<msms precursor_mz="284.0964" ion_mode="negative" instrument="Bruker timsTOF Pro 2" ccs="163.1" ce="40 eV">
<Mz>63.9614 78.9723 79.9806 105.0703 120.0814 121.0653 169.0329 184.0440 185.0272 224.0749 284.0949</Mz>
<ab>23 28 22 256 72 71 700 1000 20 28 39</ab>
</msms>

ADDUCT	[M-H]-
CANDIDATE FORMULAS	C13H19NO4S (+0.7 ppm), C16H16ClN3 (+1.4 ppm), C12H17FN3O2P (-2.0 ppm), C10H18ClF2N3O2 (-6.6 ppm), C17H11N5 (+7.8 ppm); 28 CHNOPSFCl formulas within 10 ppm
FORMULA	C13H19NO4S
FRAGMENTS	184.0440 C8H10NO2S-; 169.0329 C8H9O2S-; 105.0703 C8H9-
SMILES	Cc1ccc(S(=O)(=O)NC2(CO)CCOC2)c(C)c1
